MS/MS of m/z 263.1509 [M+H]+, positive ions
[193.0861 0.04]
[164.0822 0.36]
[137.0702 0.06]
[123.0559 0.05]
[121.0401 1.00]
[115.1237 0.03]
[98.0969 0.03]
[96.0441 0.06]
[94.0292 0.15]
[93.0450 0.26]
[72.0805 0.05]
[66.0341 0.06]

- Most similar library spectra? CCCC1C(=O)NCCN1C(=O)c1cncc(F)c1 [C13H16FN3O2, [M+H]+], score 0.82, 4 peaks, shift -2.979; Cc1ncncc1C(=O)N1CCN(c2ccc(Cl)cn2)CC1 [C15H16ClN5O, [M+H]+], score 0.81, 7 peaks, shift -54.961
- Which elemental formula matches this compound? C13H18N4O2
- How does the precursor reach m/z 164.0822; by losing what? C5H9NO
- Putative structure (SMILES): CCCC1C(=O)NCCN1C(=O)c1cncnc1C
- What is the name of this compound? 4-(4-methylpyrimidine-5-carbonyl)-3-propylpiperazin-2-one
- Which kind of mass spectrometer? Bruker timsTOF Pro 2
- CE: 40 eV
- Collision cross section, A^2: 163.1
